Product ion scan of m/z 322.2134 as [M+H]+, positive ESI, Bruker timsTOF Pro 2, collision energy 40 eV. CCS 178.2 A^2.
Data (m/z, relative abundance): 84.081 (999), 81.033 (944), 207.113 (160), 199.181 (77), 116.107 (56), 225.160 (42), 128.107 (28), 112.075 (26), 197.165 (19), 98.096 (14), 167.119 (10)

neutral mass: 321.2052
fragments: 207.113 C11H15N2O2+, 84.081 C5H10N+, 81.033 C5H5O+
formula: C17H27N3O3
smiles: CC1CN(CC2CCCN2C(=O)NCc2ccco2)CC(C)O1
name: 2-[(2,6-dimethylmorpholin-4-yl)methyl]-N-[(furan-2-yl)methyl]pyrrolidine-1-carboxamide
